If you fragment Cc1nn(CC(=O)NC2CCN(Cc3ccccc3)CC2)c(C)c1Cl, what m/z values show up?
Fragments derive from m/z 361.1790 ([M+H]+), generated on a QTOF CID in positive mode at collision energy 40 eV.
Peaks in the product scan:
m/z,相対強度,帰属
91.055,1000,C7H7+
174.128,157,C12H16N+
143.037,51,C6H8ClN2+
82.066,24,C5H8N+
Collision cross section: 191.2
